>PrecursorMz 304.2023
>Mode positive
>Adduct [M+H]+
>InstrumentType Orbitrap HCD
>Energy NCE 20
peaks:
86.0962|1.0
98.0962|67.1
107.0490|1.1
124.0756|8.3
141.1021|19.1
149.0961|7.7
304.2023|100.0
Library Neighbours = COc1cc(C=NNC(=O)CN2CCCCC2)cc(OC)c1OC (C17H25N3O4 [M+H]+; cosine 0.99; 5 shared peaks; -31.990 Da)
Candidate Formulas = C17H25N3O2 (+1.1 ppm), C14H26FN3O3 (-2.6 ppm), C12H26ClN7 (+4.0 ppm), C15H30NO3P (-4.3 ppm); 6 CHNOPSFCl formulas within 5 ppm
Formula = C17H25N3O2
Rdbe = 7
Groups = amide, tertiary amine, benzene ring, piperidine
Smiles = CCCOc1ccc(C=NNC(=O)CN2CCCCC2)cc1
